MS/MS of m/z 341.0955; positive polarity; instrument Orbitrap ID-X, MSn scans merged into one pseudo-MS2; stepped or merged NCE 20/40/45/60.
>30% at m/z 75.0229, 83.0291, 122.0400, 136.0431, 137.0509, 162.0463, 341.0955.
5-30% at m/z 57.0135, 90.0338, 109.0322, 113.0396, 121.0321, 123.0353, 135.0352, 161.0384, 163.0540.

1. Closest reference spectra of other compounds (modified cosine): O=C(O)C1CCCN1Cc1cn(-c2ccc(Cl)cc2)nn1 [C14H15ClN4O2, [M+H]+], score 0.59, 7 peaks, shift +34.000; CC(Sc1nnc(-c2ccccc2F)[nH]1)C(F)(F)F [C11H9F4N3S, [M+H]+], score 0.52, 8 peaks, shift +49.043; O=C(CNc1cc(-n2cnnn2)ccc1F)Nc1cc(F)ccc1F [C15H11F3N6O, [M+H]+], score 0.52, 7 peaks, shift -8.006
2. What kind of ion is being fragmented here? [M+H]+
3. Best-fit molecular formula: C16H10F2N6O
4. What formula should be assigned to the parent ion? C16H11F2N6O+
5. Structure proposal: Fc1ccccc1Nc1nc2nonc2nc1Nc1ccccc1F
